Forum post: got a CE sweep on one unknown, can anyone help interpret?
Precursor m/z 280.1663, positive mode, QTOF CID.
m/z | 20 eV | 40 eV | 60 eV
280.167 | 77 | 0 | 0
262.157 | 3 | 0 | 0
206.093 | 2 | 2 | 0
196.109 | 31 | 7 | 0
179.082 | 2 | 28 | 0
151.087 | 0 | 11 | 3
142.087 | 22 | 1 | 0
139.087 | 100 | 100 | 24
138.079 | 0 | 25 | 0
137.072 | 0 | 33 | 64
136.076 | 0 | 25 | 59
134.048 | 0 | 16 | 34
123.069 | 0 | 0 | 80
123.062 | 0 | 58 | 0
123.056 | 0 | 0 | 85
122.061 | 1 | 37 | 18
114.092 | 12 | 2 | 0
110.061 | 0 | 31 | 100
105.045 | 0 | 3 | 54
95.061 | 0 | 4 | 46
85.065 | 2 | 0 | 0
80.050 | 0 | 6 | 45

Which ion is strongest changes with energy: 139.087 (C7H11N2O+) at the low end, 110.061 (C6H8NO+) at the high end.
Q: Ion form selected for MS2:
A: [M+H]+
Q: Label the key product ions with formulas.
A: 196.109 C9H14N3O2+, 179.082 C9H11N2O2+, 151.087 C8H11N2O+, 142.087 C7H12NO2+, 139.087 C7H11N2O+, 138.079 C7H10N2O+, 137.072 C7H9N2O+, 134.048 C7H6N2O+
Q: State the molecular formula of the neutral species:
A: C14H21N3O3
Q: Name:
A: N-({[(2-methoxypyridin-4-yl)methyl]carbamoyl}methyl)-2,2-dimethylpropanamide
Q: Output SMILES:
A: COc1cc(CNC(=O)CNC(=O)C(C)(C)C)ccn1
